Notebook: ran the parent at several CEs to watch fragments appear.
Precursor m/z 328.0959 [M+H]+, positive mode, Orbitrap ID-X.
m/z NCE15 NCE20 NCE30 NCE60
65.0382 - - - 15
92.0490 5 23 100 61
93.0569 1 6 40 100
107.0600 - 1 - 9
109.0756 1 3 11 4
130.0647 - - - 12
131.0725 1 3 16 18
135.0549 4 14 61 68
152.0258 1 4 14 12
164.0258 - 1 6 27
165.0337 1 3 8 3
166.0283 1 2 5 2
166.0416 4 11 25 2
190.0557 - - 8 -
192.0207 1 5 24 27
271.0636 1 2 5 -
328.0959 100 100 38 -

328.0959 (C16H15ClN5O+) rules the low-energy spectrum, and 93.0569 (C6H7N+) rules the high-energy one.
Dominant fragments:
135.0549 C7H7N2O+; 109.0756 C6H9N2+; 93.0569 C6H7N+; 92.0490 C6H6N+
What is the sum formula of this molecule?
C16H14ClN5O
What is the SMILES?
Cc1c(C(=O)NCc2cccnc2)nnn1-c1cccc(Cl)c1
